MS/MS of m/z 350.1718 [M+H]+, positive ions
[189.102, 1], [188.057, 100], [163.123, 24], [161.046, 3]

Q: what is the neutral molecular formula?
C18H19N7O
Composition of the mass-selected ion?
C18H20N7O+
Identify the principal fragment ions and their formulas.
188.057 C8H6N5O+, 163.123 C10H15N2+
Rings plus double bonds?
13
Functional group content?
urea; pyridine; piperidine
SMILES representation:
O=C(Nc1ccc(-n2nccn2)nc1)N1CCC(c2cccnc2)CC1
Which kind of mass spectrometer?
Orbitrap ID-X
Energy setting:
30% (normalized)
